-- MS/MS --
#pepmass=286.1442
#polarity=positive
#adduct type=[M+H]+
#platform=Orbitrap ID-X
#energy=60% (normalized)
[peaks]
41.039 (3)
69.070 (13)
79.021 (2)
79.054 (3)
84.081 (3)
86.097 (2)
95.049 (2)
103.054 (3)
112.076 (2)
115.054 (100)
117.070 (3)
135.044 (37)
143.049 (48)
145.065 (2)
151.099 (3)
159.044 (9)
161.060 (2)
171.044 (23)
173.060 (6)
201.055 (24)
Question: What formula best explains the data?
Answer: C17H19NO3
Question: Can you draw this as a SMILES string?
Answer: O=C(C=CC=Cc1ccc2c(c1)OCO2)N1CCCCC1
Question: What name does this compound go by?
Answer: piperine
Question: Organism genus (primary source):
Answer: Piper
